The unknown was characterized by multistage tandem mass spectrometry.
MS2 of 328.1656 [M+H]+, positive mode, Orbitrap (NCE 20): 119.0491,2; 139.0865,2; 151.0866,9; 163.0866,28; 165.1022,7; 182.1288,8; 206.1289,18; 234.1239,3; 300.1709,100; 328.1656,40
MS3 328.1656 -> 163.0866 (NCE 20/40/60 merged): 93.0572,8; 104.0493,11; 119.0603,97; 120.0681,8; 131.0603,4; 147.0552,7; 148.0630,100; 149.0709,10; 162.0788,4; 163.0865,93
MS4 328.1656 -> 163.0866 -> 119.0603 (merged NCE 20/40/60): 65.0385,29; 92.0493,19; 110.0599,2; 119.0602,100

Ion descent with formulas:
C18H22N3O3+ -(C9H11NO2)-> C9H11N2O+ -(C2H4O)-> C7H7N2+
{"formula": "C18H21N3O3", "smiles": "COc1cc(N2CCN(CCOc3ccccc3)CC2=O)ccn1"}
